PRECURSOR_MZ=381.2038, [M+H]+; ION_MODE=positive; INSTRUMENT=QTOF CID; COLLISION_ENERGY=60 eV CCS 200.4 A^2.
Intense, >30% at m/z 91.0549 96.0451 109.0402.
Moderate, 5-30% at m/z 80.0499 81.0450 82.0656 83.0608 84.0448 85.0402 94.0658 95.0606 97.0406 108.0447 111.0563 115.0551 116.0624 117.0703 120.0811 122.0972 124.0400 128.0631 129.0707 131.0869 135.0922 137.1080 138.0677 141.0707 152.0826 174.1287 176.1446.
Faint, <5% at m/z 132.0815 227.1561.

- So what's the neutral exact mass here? 380.1961
- Which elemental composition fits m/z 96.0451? C5H6NO+
- Interpret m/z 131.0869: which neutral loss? C10H14N6O2
- Deduce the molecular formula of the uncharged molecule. C20H24N6O2
- Moieties: amide; benzene ring; piperidine
- Elucidated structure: Cc1nnc(Cn2nnc(C(=O)N3CCC(Cc4ccccc4)CC3)c2C)o1
